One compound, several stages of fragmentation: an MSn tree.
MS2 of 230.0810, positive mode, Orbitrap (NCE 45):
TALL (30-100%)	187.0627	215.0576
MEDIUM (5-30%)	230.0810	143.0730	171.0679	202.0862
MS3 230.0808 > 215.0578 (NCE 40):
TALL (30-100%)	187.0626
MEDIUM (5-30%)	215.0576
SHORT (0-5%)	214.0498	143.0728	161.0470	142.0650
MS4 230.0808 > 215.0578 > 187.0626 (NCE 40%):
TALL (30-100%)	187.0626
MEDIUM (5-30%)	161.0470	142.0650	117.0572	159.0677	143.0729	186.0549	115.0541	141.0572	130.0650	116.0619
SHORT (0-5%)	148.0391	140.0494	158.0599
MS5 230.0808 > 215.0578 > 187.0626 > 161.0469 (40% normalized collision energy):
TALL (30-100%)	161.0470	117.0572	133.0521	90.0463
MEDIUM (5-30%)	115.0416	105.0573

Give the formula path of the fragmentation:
C13H12NO3+ -(CH3)-> C12H9NO3+ -(CO)-> C11H9NO2+ -(C2H2)-> C9H7NO2+
1. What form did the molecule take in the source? [M+H]+
2. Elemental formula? C13H11NO3
3. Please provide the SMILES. COc1ccc(-c2cncc(C(=O)O)c2)cc1
